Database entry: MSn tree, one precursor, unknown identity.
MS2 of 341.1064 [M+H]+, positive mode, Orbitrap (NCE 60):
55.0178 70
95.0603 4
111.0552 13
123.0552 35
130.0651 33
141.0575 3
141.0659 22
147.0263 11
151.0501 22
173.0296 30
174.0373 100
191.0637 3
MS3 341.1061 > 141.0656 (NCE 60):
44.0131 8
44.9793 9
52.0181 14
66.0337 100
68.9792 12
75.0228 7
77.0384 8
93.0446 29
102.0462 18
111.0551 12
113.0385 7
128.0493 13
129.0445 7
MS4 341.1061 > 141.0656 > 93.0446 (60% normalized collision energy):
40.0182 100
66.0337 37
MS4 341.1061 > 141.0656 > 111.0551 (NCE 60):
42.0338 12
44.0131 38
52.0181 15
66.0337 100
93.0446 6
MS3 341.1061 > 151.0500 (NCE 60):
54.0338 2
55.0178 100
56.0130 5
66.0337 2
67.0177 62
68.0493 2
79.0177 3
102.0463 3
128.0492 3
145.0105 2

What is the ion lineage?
C17H17N4O2S+ -(C10H10N2S)-> C7H7N2O2+
- Which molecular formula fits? C17H16N4O2S
- Any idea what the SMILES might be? Cc1cc(=O)n(CC(=O)NCc2cccnc2-c2cccs2)cn1
